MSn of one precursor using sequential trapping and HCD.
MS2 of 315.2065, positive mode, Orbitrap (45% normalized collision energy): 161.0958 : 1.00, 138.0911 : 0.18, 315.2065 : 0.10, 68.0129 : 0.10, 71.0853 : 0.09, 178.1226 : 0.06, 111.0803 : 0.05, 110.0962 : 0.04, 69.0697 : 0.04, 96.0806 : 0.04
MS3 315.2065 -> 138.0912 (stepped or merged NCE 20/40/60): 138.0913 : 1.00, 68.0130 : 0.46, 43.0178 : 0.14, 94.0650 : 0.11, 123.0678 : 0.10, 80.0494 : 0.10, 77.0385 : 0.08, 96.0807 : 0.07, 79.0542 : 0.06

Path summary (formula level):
C19H27N2O2+ -(C11H15NO)-> C8H12NO+
Question: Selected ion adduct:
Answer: [M+H]+
Question: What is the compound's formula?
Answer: C19H26N2O2
Question: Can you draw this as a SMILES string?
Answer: c1(C(=O)NNC2=CC(=O)CC(C)(C)C2)ccc(C(C)(C)C)cc1
